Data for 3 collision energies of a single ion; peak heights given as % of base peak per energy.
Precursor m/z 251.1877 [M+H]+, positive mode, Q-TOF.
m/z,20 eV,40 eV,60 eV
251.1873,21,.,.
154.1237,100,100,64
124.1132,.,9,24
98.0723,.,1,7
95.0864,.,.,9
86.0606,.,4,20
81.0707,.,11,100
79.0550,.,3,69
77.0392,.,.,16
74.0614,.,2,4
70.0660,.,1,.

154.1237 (C9H16NO+) is most intense at low collision energy but is overtaken by 81.0707 (C6H9+) at high collision energy.
Q: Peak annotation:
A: 154.1237 C9H16NO+, 124.1132 C8H14N+, 86.0606 C4H8NO+, 81.0707 C6H9+, 79.0550 C6H7+, 77.0392 C6H5+
Q: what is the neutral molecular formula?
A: C13H22N4O
Q: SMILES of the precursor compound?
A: C12(CCCC1)CN(Cc1nnc(C)n1C)CCO2
